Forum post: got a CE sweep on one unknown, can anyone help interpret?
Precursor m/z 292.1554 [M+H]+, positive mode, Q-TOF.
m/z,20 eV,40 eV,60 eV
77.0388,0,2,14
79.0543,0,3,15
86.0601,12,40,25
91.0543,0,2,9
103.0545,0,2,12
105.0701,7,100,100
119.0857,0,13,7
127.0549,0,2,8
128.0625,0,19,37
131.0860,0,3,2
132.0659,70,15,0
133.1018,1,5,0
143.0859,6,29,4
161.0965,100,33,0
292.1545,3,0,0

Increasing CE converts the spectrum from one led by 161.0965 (C11H13O+) to one led by 105.0701 (C8H9+).
{"fragments": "161.0965 C11H13O+; 143.0859 C11H11+; 132.0659 C5H10NO3+; 128.0625 C10H8+; 119.0857 C9H11+; 105.0701 C8H9+; 103.0545 C8H7+; 86.0601 C4H8NO+", "formula": "C16H21NO4", "smiles": "Cc1ccc(CCCC(=O)N2CCOCC2C(=O)O)cc1", "name": "4-[4-(4-methylphenyl)butanoyl]morpholine-3-carboxylic acid"}
